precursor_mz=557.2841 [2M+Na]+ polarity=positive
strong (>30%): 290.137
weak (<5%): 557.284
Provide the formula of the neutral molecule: C14H21NO4. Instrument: Bruker timsTOF Pro 2. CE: 20 eV. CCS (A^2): 231.3.
